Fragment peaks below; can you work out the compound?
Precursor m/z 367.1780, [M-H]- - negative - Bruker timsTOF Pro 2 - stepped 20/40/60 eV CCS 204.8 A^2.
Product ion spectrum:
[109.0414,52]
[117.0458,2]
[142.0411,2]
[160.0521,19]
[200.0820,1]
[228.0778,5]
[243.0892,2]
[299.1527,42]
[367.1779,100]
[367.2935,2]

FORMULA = C20H24N4O3
SMILES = c1(-c2cccc(C(=O)NC3CC(=O)N(C(C)(C)C)C3)c2)noc(C2CC2)n1
NAME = N-(1-tert-butyl-5-oxopyrrolidin-3-yl)-3-(5-cyclopropyl-1,2,4-oxadiazol-3-yl)benzamide
